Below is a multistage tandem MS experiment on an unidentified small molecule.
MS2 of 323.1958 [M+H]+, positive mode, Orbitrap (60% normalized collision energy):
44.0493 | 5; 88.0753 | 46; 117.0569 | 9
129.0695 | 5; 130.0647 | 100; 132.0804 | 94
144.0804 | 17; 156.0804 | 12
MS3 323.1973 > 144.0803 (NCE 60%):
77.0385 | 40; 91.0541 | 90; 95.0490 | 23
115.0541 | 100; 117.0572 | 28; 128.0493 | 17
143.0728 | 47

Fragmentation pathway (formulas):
C17H27N2O4+ -(C7H17NO4)-> C10H10N+
1. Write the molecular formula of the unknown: C17H26N2O4
2. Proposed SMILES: COCC(O)CN(CCO)CC(O)Cn1ccc2ccccc21
3. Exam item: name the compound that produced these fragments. 1-[(2-HYDROXY-3-METHOXYPROPYL)(2-HYDROXYETHYL)AMINO]-3-(1H-INDOL-1-YL)PROPAN-2-OL
